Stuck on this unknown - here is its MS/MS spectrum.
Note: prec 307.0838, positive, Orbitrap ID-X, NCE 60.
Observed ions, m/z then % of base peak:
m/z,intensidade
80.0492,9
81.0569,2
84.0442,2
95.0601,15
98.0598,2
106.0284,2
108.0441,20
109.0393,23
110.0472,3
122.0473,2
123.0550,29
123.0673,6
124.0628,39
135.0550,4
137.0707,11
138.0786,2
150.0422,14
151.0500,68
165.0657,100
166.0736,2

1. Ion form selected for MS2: [M+H]+
2. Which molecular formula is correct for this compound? C15H15ClN2O3
3. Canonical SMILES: COc1ccc(NC(=O)COc2ccc(Cl)cc2C)cn1
